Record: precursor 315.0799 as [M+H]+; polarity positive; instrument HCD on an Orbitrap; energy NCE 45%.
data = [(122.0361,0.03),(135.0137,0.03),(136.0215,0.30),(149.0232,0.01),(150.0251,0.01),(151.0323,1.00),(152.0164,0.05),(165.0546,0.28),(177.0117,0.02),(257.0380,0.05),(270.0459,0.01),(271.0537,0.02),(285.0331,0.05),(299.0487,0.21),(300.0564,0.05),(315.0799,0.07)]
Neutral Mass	314.0725
Candidate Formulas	C16H14N2O3S (+0.4 ppm), C8H16ClFN6O2S (-0.6 ppm), C13H18ClF3OS (+2.3 ppm), C8H18N4O5S2 (+2.4 ppm); 36 CHNOPSFCl formulas within 5 ppm
Formula	C16H14N2O3S
Fragments	300.0564 C15H12N2O3S+, 299.0487 C15H11N2O3S+, 285.0331 C14H9N2O3S+, 257.0380 C13H9N2O2S+, 165.0546 C9H9O3+, 151.0323 C7H7N2S+, 136.0215 C7H6NS+, 135.0137 C7H5NS+
Neutral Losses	CH3 (a methyl radical) to 300.0564
Rdbe	11
Smiles	C(=O)(Nc1ccc2ncsc2c1)c1cccc(OC)c1OC
